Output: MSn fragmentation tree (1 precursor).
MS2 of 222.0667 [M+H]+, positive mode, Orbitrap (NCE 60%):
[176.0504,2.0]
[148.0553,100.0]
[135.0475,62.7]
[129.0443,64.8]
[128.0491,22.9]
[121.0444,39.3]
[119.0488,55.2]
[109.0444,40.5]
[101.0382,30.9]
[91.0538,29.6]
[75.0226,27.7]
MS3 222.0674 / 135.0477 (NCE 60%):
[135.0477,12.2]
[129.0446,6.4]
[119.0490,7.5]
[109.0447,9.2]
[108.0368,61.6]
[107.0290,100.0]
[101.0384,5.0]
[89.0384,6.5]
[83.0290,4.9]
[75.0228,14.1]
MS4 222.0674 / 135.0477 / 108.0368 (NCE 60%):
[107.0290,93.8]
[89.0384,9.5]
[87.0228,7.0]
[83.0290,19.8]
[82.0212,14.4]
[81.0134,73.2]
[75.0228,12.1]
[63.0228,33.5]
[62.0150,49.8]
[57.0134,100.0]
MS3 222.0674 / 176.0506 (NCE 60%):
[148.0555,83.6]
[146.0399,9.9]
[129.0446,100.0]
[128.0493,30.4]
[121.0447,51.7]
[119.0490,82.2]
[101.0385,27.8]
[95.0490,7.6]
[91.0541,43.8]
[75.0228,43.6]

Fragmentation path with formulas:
C10H9FN3O2+, minus H2N2O gives C10H7FNO+
Q: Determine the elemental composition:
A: C10H8FN3O2
Q: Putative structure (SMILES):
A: Cc1cc(F)ccc1-n1cc(C(=O)O)nn1
